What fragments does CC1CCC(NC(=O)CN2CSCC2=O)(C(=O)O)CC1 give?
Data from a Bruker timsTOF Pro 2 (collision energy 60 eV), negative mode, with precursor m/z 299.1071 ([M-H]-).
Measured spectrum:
strong (>30%): 102.0012 [C3H4NOS-] 156.1035 [C8H14NO2-]
medium (5-30%): 72.9748 [C2HOS-] 90.0010 [C2H4NOS-]
weak (<5%): 141.0732 71.9915 [C2H2NS-] 113.0352 [C4H5N2O2-] 88.0229 [C3H6NS-] 138.0938 [C8H12NO-]
